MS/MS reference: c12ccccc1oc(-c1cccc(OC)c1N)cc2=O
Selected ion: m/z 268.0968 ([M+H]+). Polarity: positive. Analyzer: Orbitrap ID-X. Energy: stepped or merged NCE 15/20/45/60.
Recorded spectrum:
<pre>
[105.0567,0.08]
[117.0567,0.03]
[121.0279,0.21]
[133.0517,0.66]
[134.0595,0.02]
[148.0753,0.07]
[236.0709,0.05]
[252.0658,0.03]
[268.0970,1.00]
</pre>
